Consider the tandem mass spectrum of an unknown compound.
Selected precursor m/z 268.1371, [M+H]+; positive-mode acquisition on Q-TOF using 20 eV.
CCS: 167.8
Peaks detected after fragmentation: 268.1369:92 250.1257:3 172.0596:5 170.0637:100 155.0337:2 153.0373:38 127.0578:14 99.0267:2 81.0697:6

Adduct [M+H]+ -> M = 268.1371 - 1.0073 = 267.1298 Da
Within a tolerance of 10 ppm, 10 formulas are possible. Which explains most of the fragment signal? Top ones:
C7H21N7S2 -0.6 ppm, 13%
C14H21NO2S +2.0 ppm, 94%
C9H22ClN5S +5.2 ppm, 35%
C7H18FN7OS +7.7 ppm, 72%
Highest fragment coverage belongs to C14H21NO2S, which deviates by +2.0 ppm and has RDBE 5.
Fragment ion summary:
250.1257 C14H20NOS+, loss of water (H2O)
170.0637 C8H12NOS+, loss of C6H10O
153.0373 C8H9OS+, loss of C6H13NO
127.0578 C7H11S+, loss of C7H11NO2
81.0697 C6H9+, loss of C8H13NO2S
Portions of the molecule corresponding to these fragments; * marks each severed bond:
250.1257 *C1CCC(NC(=O)c2cc(C)c(CC)s2)CC1
170.0637 *NC(=O)c1cc(C)c(CC)s1
153.0373 *C(=O)c1cc(C)c(CC)s1
127.0578 *c1cc(C)c(CC)s1
The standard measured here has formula C14H21NO2S and structure CCc1sc(C(=O)NC2CCC(O)CC2)cc1C.
